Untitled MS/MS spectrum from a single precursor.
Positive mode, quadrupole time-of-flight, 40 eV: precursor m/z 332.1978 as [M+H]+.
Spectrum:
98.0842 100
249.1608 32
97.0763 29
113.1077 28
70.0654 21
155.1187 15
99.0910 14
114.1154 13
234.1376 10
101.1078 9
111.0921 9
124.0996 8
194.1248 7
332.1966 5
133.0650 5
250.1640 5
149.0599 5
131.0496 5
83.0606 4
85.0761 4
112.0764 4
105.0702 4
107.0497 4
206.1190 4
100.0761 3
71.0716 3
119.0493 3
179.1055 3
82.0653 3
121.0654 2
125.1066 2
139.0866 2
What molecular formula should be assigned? C18H25N3O3
Proposed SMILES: O(CC(O)CN1CCN(Cc2cc(C)on2)CC1)c1ccccc1
